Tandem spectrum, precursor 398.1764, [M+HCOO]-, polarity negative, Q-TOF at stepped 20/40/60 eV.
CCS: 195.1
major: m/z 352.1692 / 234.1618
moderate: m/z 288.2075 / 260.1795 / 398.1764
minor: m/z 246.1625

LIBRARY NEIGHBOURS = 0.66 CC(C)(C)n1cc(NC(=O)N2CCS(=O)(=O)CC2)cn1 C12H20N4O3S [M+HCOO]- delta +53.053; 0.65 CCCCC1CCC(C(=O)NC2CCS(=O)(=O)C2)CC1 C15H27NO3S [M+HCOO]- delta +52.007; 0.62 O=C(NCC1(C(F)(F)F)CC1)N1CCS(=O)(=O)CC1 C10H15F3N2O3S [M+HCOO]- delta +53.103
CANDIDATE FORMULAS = C17H27N3O3S (+2.5 ppm), C19H28ClNO3 (+6.9 ppm), C14H29ClFN5S (-9.7 ppm); 43 CHNOPSFCl formulas within 10 ppm
FORMULA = C17H27N3O3S
FRAGMENTS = 352.1692 C17H26N3O3S-; 288.2075 C17H26N3O-; 234.1618 C13H20N3O-
SMILES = CCN(C)Cc1cccc(CNC(=O)CN2CCS(=O)(=O)CC2)c1
